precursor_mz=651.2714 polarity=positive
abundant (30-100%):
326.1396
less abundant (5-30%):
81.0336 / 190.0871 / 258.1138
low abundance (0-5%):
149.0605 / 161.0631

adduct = [2M+H]+
formula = C19H19NO4
precursor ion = C38H39N2O8+
fragments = 326.1396 C19H20NO4+; 190.0871 C11H12NO2+; 81.0336 C5H5O+
smiles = c1cc(C)ccc1OCC(=O)N(Cc1ccco1)Cc1ccco1
instrument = Bruker timsTOF Pro 2
collision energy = 20/40/60 eV combined
ccs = 250.9
